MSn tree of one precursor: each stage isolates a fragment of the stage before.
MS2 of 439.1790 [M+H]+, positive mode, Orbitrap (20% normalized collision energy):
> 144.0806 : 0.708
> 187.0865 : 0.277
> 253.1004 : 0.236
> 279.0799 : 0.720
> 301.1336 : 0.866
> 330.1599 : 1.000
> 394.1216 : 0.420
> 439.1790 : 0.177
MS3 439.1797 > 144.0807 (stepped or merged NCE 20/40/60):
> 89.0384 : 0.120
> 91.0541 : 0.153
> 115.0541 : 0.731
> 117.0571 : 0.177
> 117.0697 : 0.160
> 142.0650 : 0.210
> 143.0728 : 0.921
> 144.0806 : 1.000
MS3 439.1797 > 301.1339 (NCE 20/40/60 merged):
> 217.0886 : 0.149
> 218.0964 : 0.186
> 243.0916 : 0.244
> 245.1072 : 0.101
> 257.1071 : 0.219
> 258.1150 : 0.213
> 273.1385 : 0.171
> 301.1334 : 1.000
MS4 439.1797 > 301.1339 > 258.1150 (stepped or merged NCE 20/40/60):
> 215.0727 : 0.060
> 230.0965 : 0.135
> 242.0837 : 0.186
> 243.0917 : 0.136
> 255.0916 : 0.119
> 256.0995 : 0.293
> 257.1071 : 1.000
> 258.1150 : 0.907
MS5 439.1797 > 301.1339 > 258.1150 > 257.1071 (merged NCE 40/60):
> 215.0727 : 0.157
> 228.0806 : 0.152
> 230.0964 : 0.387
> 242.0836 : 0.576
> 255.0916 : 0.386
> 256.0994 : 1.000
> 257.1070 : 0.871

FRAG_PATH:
C23H27N4O3S+ -(C13H17N3O3S)-> C10H10N+
C23H27N4O3S+ -(C3H10N2O2S)-> C20H17N2O+ -(C2H3O)-> C18H14N2+ -(H)-> C18H13N2+
Formula: C23H26N4O3S
Name: 5-(DIMETHYLSULFAMOYL)-1-ETHYL-N-[2-(1H-INDOL-3-YL)ETHYL]-1H-INDOLE-2-CARBOXAMIDE
Smiles: CCn1c(C(=O)NCCc2c[nH]c3ccccc23)cc2cc(S(=O)(=O)N(C)C)ccc21
